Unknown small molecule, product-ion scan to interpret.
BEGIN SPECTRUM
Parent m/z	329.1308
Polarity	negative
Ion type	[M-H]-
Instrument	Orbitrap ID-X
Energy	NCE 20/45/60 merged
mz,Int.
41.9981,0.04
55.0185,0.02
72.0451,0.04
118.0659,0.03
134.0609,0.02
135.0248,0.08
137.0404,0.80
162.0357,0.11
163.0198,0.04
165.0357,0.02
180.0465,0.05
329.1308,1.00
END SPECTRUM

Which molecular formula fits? C18H19FN2O3
Which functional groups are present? amide, alcohol, benzene ring, pyridine, aryl fluoride
Annotation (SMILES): O=C(NCC(CO)Cc1cccnc1)C1Cc2cc(F)ccc2O1
